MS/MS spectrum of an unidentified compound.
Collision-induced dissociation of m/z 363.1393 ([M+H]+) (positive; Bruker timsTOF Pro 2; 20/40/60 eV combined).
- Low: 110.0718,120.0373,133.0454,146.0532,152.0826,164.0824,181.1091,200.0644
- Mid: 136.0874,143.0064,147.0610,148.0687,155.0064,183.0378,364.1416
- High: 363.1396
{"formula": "C18H20ClFN4O", "smiles": "Cc1nnc2n1CC(C(=O)NCC1(c3ccc(F)cc3Cl)CC1)CC2"}
